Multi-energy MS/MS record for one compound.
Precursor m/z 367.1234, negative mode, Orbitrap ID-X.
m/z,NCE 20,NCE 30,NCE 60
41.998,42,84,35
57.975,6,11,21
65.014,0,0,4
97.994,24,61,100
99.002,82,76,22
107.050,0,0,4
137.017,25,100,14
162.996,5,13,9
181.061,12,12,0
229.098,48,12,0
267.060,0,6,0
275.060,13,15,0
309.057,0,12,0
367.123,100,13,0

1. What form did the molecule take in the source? [M-H]-
2. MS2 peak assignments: 309.057 C16H11N3O2S-; 275.060 C12H11N4O2S-; 229.098 C13H13N2O2-; 162.996 C7H3N2OS-; 137.017 C6H5N2S-; 41.998 CNO-
3. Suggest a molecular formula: C19H20N4O2S
4. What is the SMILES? O=C1NCCCN(C(=O)Cc2csc3nccn23)C1Cc1ccccc1
